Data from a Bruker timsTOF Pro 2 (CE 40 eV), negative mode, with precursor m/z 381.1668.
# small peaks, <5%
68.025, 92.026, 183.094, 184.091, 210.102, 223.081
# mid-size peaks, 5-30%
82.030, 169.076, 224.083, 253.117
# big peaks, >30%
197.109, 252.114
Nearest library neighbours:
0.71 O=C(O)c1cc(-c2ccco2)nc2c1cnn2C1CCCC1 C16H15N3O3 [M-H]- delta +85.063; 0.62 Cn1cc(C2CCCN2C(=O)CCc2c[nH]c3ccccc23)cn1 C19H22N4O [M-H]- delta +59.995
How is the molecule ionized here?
[M+HCOO]-
What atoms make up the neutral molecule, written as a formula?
C18H20N6O
Which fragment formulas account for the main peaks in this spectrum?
252.114 C15H14N3O-; 224.083 C13H10N3O-; 197.109 C13H13N2-; 169.076 C11H9N2-; 82.030 C4H4NO-
Inferred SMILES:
OC1(Cn2ccnn2)CCN(c2ccnc(Cc3ccccc3)n2)C1
Identified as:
1-(2-benzylpyrimidin-4-yl)-3-[(1H-1,2,3-triazol-1-yl)methyl]pyrrolidin-3-ol
